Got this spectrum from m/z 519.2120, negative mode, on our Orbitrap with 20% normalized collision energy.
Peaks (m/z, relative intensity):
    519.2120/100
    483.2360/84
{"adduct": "[M+Cl]-", "formula": "C24H32N6O5", "np_class": "Amino acids and Peptides; Oligopeptides; Cyclic peptides", "smiles": "CC1NC(=O)C(Cc2c[nH]c3ccccc23)NC(=O)C(C)NC(=O)C(C(C)C)NC(=O)CNC1=O", "name": "Segetalin b", "main_family": "Caryophyllaceae"}
